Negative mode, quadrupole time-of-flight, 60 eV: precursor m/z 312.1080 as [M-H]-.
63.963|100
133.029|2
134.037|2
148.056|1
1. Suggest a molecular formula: C15H20FNO3S
2. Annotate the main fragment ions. 63.963 O2S-
3. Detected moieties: amide, sulfone, benzene ring, aryl fluoride
4. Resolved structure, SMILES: Cc1cc(F)cc(C)c1C(=O)NCC1CCCCS1(=O)=O
5. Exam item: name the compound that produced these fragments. N-[(1,1-dioxo-1lambda6-thian-2-yl)methyl]-4-fluoro-2,6-dimethylbenzamide
